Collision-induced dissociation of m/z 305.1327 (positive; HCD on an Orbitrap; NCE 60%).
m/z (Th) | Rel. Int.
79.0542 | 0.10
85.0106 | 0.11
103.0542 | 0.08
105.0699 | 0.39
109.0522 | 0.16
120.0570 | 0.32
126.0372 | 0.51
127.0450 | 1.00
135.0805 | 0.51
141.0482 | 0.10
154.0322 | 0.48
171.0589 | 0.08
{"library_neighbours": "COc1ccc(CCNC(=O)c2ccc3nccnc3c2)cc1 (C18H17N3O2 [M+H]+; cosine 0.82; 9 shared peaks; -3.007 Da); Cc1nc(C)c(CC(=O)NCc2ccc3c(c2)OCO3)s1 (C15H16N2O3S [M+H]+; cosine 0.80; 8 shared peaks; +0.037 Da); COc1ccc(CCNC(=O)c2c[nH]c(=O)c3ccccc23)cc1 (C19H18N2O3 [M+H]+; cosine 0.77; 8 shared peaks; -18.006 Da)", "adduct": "[M+H]+", "formula": "C16H20N2O2S", "precursor_ion": "C16H21N2O2S+", "fragments": "154.0322 C7H8NOS+; 141.0482 C6H9N2S+; 135.0805 C9H11O+; 127.0450 C6H9NS+; 126.0372 C6H8NS+; 120.0570 C8H8O+; 105.0699 C8H9+; 79.0542 C6H7+", "groups": "amide, methoxy, benzene ring, thiazole", "smiles": "COc1ccc(CCNC(=O)Cc2sc(C)nc2C)cc1"}
